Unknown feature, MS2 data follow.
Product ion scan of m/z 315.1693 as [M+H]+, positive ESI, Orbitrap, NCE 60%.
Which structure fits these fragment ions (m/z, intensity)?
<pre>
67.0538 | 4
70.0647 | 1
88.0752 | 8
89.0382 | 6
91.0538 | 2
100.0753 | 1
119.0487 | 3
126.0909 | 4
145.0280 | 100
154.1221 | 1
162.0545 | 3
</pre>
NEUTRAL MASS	314.1630
PRECURSOR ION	C18H23N2O3+
FRAGMENTS	162.0545 C9H8NO2+, 145.0280 C9H5O2+, 126.0909 C7H12NO+, 89.0382 C7H5+, 88.0752 C4H10NO+, 67.0538 C5H7+
FORMULA	C18H22N2O3
RDBE	9
GROUPS	amide, tertiary amine, benzene ring, morpholine, furan
SMILES	O=C(NCC1(N2CCOCC2)CCC1)c1cc2ccccc2o1
